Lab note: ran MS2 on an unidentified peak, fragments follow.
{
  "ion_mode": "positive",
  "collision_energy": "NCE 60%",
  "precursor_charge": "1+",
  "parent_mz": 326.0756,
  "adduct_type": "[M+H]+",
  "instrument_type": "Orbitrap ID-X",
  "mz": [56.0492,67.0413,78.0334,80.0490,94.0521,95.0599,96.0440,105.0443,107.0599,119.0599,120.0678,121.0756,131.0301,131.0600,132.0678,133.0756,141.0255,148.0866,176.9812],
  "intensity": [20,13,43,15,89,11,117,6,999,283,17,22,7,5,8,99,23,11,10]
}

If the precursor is [M+H]+, then M = 326.0756 - 1.0073 = 325.0683 Da.
Formula: C14H13F2N3O2S, -4.1 ppm, RDBE 9 (one of 38 candidates at 5 ppm).
Interpretation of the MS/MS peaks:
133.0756 C8H9N2+, loss of C6H5F2NO2S
119.0599 C7H7N2+, loss of C7H7F2NO2S
107.0599 C6H7N2+, loss of C8H7F2NO2S
94.0521 C5H6N2+, loss of C9H8F2NO2S
78.0334 C5H4N+, loss of C9H10F2N2O2S
Output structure O=S(=O)(NC1CN(c2ccccn2)C1)c1cc(F)cc(F)c1, formula C14H13F2N3O2S.
